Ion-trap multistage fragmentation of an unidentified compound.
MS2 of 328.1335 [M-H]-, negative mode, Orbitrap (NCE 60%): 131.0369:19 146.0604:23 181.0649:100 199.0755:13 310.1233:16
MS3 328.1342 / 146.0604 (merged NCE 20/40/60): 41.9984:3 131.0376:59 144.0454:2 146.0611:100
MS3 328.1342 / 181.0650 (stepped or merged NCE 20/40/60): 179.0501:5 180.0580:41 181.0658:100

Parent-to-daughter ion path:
C22H18NO2-, minus C13H10O gives C9H8NO-
C22H18NO2-, minus C9H9NO gives C13H9O-
{"formula": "C22H19NO2", "name": "4-benzoyl-N-(2-ethylphenyl)benzamide", "smiles": "CCc1ccccc1NC(=O)c1ccc(C(=O)c2ccccc2)cc1"}
